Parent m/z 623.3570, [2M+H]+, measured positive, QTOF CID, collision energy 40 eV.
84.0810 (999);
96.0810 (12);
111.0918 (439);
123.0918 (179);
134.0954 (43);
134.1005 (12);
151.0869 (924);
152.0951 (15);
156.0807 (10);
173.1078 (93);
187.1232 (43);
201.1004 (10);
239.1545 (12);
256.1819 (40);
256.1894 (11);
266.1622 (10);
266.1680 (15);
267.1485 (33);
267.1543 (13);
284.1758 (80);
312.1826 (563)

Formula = C17H21N5O
Smiles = C1(C)Cc2ccccc2N1C(=O)c1cn(CC2CCCN2)nn1
